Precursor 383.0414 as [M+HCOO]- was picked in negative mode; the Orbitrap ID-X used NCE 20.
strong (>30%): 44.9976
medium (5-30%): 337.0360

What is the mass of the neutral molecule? 338.0434. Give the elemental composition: C16H10ClF3N2O. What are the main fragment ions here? 337.0360 C16H9ClF3N2O-. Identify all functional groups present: ketone, benzene ring, pyridine, imidazole, trifluoromethyl, aryl chloride. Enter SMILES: O=C(c1nc(Cc2ccc(Cl)cc2)n2ccccc12)C(F)(F)F. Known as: 1-[3-(4-chlorobenzyl)imidazo[1,5-a]pyridin-1-yl]-2,2,2-trifluoroethanone.
